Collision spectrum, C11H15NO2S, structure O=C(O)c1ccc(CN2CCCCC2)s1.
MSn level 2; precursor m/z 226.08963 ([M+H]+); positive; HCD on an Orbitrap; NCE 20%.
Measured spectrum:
tall, 30-100%: 141.00018 [C6H5O2S+]; 226.08966 [C11H16NO2S+] | medium, 5-30%: 84.08042 [C5H10N+]; 97.01032 [C5H5S+]
